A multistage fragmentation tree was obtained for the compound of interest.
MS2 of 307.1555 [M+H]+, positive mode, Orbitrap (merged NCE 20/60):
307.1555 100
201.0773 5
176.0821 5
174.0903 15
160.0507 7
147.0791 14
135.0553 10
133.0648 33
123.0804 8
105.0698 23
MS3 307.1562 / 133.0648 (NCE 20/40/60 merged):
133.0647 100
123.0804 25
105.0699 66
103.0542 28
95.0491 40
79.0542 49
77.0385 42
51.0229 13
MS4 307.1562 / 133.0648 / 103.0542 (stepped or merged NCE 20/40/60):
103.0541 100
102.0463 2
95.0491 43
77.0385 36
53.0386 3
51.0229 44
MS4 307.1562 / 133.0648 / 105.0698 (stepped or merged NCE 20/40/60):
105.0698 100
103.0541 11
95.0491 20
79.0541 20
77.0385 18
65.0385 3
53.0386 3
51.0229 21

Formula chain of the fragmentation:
C18H19N4O+, minus C9H10N4 gives C9H9O+, minus CH2O gives C8H7+
C18H19N4O+, minus C9H10N4 gives C9H9O+, minus CO gives C8H9+
- Deduce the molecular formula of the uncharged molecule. C18H18N4O
- Structure, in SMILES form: c1cc(-n2ccnc2C)ncc1NC(=O)c1cc(C)ccc1C
